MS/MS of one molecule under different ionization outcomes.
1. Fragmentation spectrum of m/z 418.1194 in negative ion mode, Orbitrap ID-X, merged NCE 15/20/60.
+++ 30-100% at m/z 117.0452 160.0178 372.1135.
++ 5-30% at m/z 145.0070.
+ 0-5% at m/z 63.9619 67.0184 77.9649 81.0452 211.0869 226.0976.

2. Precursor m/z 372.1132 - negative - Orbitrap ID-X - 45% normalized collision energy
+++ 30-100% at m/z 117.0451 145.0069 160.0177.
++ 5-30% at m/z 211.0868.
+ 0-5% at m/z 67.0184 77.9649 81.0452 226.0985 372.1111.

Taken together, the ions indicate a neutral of 373.1212 from 418.1194 as [M+HCOO]-, 373.1205 from 372.1132 as [M-H]-.
Question: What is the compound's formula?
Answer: C17H19N5O3S
Question: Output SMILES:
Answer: Cn1cnc(S(=O)(=O)N2CCC(C(=O)Nc3cccc(C#N)c3)CC2)c1
Question: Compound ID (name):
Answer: N-(3-cyanophenyl)-1-[(1-methyl-1H-imidazol-4-yl)sulfonyl]piperidine-4-carboxamide
